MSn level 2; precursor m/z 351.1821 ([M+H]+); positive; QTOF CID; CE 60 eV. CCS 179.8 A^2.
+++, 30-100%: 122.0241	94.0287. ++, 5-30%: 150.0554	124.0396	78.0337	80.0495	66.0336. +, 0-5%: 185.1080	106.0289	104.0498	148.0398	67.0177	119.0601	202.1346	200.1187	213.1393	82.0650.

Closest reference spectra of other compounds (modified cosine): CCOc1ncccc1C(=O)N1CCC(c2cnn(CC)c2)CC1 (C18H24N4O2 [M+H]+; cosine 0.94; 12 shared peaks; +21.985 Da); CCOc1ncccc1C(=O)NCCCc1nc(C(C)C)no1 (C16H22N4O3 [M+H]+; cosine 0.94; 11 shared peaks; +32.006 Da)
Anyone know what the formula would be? C20H22N4O2
Detected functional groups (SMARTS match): amide; benzene ring; pyridine; piperidine; imidazole
Proposed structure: CCOc1ncccc1C(=O)N1CCC(c2nc3ccccc3[nH]2)CC1
